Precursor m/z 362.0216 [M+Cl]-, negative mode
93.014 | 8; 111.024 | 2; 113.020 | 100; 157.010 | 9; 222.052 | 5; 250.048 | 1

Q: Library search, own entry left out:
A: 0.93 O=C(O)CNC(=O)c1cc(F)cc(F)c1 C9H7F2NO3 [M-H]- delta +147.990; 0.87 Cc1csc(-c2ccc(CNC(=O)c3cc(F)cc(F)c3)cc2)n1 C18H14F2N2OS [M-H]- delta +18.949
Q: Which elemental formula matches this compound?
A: C15H9F4NO3
Q: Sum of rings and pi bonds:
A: 10
Q: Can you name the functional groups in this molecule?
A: ester; amide; benzene ring; aryl fluoride
Q: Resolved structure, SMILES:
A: O=C(COC(=O)c1ccc(F)cc1F)Nc1cc(F)cc(F)c1
Q: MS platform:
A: Orbitrap ID-X
Q: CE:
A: NCE 60
